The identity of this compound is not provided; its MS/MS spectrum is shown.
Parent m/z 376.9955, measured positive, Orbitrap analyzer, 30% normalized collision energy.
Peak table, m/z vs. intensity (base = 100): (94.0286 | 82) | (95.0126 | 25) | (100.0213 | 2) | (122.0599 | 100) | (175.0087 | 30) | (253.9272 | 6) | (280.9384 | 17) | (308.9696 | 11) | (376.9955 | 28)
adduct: [M+H]+
formula: C16H13BrN2O2S
groups: amide, benzene ring, furan, thiazole, aryl bromide
smiles: CCN(C(=O)c1ccco1)c1nc(-c2ccc(Br)cc2)cs1
